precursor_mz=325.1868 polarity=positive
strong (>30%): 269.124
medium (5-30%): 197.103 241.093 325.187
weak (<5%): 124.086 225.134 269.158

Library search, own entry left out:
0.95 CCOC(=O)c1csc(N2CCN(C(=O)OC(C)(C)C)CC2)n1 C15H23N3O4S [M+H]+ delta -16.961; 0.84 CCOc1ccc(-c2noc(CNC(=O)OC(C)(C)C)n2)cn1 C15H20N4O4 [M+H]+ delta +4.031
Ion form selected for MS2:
[M+H]+
Formula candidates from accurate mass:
C15H24N4O4 (-0.7 ppm), C15H32O3S2 (+0.7 ppm), C17H31Cl2F (+2.6 ppm), C16H25FN4S (+3.5 ppm); 13 CHNOPSFCl formulas within 5 ppm
From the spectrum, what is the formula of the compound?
C15H24N4O4
Double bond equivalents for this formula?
6
Q: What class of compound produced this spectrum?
Pyrrolopyrazoles
Putative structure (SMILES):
CCOC(=O)n1nc(N)c2c1C(C)(C)N(C(=O)OC(C)(C)C)C2
Instrument:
Orbitrap ID-X
CE:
NCE 20%
